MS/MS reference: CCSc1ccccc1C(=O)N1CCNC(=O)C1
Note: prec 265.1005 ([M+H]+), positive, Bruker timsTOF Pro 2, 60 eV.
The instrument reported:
strong (>30%): 91.054 109.012 [C6H5S+] 147.028 [C9H7S+]
medium (5-30%): 65.036 104.062 132.055 [C9H8O+] 135.026 [C8H7S+]
